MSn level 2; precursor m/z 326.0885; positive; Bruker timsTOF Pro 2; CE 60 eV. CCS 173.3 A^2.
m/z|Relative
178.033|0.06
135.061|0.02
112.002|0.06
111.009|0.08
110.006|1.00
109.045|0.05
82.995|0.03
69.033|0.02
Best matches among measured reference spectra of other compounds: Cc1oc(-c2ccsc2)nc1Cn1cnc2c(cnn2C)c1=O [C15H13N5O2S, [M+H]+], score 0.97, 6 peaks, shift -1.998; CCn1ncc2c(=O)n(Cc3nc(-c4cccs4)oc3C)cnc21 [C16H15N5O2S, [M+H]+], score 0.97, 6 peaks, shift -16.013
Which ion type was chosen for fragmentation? [M+H]+
Formula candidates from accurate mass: C15H11N5O4 (+0.4 ppm), C15H19NO3S2 (+1.8 ppm), C13H16FN5S2 (-5.8 ppm); 64 CHNOPSFCl formulas within 10 ppm
Which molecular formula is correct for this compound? C15H19NO3S2
Best-matching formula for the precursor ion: C15H20NO3S2+
What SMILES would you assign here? Cc1oc(-c2ccsc2)nc1CS(=O)CC1CCCCO1
